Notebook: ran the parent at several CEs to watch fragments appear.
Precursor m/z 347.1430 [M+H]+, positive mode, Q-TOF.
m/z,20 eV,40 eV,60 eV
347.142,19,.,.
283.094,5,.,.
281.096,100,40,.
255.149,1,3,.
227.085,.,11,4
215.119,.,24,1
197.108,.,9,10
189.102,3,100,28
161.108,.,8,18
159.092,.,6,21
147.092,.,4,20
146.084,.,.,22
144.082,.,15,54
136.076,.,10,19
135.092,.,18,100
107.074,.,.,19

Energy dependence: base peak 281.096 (C13H17N2O3S+) at low CE -> 135.092 (C8H11N2+) at high CE.
FRAGMENTS	281.096 C13H17N2O3S+; 227.085 C10H15N2O2S+; 215.119 C13H15N2O+; 197.108 C13H13N2+; 189.102 C11H13N2O+; 161.108 C10H13N2+; 159.092 C10H11N2+; 147.092 C9H11N2+
FORMULA	C18H22N2O3S
SMILES	Cc1ccc(NC(=O)C2CC3C=CC2C3)cc1N1CCCS1(=O)=O
